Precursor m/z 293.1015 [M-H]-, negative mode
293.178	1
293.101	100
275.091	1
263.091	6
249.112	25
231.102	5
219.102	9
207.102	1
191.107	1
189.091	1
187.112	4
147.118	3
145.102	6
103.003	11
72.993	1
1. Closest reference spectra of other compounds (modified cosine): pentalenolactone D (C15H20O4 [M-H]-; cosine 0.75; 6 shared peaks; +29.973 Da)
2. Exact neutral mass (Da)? 294.1103
3. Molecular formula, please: C15H18O6
4. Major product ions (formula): 263.091 C14H15O5-; 249.112 C14H17O4-; 231.102 C14H15O3-; 219.102 C13H15O3-; 187.112 C13H15O-; 147.118 C11H15-; 145.102 C11H13-; 103.003 C3H3O4-
5. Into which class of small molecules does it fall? Lipids and lipid-like molecules > Prenol lipids > Terpene lactones
6. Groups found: carboxylic acid, lactone, alcohol
7. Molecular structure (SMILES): CC1=CC23C(COC(=O)C2(O)CO)C(C(=O)O)=CC3C1C
8. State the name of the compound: Pentalenolactone O
9. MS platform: Orbitrap ID-X
10. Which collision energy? NCE 20%
